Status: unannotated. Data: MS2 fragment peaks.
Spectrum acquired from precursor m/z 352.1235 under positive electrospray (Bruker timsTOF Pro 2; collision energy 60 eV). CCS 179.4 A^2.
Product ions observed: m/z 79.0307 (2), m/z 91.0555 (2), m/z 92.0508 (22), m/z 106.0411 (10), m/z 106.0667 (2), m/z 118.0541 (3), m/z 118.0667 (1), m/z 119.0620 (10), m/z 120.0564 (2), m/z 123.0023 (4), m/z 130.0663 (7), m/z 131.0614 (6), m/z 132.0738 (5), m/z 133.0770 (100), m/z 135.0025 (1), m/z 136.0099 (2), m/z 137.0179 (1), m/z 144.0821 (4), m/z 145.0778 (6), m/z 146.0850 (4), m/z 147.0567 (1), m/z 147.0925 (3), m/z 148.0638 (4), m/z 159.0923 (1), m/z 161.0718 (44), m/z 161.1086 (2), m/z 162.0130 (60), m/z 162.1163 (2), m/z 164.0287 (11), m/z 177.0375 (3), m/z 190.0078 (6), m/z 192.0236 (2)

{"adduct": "[M+H]+", "neutral_mass": "351.1154", "precursor_ion": "C18H18N5OS+", "fragments": "164.0287 C7H6N3S+; 162.0130 C7H4N3S+; 161.0718 C9H9N2O+; 133.0770 C8H9N2+; 92.0508 C6H6N+", "formula": "C18H17N5OS", "rdbe": "13", "groups": "amide; aniline nitrogen; benzene ring; thiazole; pyrimidine", "smiles": "CN1CCCN(C(=O)c2cnc(-c3ncccn3)s2)c2ccccc21"}
